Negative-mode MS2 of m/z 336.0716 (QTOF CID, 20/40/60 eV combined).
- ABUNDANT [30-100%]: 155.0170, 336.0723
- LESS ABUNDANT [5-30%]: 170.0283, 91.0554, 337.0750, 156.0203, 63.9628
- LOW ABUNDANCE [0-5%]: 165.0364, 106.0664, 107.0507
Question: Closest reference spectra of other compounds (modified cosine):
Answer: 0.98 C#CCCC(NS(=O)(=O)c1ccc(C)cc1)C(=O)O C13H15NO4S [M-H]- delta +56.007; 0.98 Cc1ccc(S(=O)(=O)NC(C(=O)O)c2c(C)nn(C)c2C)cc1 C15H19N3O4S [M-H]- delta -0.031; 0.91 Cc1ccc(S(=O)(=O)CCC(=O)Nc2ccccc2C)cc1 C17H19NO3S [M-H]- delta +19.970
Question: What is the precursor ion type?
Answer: [M-H]-
Question: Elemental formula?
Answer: C16H16FNO4S
Question: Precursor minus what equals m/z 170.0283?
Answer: C9H7FO2
Question: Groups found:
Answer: carboxylic acid; sulfonamide; benzene ring; aryl fluoride
Question: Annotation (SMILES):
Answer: Cc1ccc(S(=O)(=O)NC(Cc2ccc(F)cc2)C(=O)O)cc1
